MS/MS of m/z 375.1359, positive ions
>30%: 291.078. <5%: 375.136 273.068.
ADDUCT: [M+H]+
CANDIDATE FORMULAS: C13H27ClN2O6S (+2.1 ppm), C19H19FN2O5 (+2.2 ppm), C10H21F6N4O2P (-5.4 ppm), C12H28ClN4O3PS (-5.9 ppm), C24H19FO3 (-8.6 ppm); 119 CHNOPSFCl formulas within 10 ppm
FORMULA: C19H19FN2O5
PRECURSOR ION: C19H20FN2O5+
FRAGMENTS: 291.078 C14H12FN2O4+, 273.068 C14H10FN2O3+
SMILES: O=C(O)c1ccc(C(=O)NCc2ccnc(OC3CCOCC3)c2)c(F)c1
INSTRUMENT: Bruker timsTOF Pro 2
COLLISION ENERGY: 20 eV
CCS: 193.2
